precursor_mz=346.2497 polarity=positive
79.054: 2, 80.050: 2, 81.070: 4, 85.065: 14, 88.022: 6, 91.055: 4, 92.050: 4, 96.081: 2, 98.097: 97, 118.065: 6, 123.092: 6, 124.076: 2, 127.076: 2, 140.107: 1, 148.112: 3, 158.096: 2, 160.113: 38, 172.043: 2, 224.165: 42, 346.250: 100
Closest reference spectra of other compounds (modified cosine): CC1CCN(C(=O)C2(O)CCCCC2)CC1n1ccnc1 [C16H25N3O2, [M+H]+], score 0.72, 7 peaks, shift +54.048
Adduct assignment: [M+H]+
Formula: C20H31N3O2
Enter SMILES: C1CN(C(=O)CC2CCCCO2)CCCC1N(C)Cc1ccccn1
Give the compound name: 1-(4-{methyl[(pyridin-2-yl)methyl]amino}azepan-1-yl)-2-(oxan-2-yl)ethan-1-one
Instrument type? Bruker timsTOF Pro 2
Energy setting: 20/40/60 eV combined
CCS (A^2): 180.6
